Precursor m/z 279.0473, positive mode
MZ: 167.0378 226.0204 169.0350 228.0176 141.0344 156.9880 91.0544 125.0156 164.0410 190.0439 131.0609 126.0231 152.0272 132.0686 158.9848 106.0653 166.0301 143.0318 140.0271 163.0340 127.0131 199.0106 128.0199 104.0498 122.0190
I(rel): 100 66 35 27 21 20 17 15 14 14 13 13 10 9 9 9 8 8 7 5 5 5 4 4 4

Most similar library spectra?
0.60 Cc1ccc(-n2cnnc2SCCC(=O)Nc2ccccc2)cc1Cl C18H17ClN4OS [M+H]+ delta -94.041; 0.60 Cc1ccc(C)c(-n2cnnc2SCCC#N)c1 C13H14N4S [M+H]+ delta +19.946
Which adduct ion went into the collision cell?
[M+H]+
Candidate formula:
C12H11ClN4S
Diagnostic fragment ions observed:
125.0156 = chlorobenzyl
Which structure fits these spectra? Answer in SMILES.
Cc1ccc(-n2cnnc2SCCC#N)cc1Cl
Name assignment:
3-{[4-(3-chloro-4-methylphenyl)-4H-1,2,4-triazol-3-yl]sulfanyl}propanenitrile
Which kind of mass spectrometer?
Bruker timsTOF Pro 2
Energy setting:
40 eV
CCS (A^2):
159.6
